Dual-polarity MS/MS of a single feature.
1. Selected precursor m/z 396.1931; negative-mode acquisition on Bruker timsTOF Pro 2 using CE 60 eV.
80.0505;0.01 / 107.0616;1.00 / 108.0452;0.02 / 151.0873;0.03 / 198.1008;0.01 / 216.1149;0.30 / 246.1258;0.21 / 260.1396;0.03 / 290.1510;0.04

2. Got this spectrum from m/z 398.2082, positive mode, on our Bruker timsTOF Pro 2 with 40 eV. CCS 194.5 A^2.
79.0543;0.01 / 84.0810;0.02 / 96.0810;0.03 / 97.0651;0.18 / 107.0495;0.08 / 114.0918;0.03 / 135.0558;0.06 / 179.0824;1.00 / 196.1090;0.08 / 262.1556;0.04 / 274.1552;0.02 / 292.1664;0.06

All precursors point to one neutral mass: 397.2004 from 396.1931 as [M-H]-; 397.2009 from 398.2082 as [M+H]+.
Q: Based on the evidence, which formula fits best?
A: C22H27N3O4
Q: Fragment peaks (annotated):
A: from the [M+H]+ precursor, 196.1090 C9H14N3O2+, 179.0824 C9H11N2O2+, 135.0558 C7H7N2O+, 107.0495 C7H7O+, 97.0651 C6H9O+
Q: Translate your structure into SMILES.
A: N1(C(=O)c2n[nH]c3c2CC(C)OC3C)Cc2ccccc2OC2(CCOCC2)C1
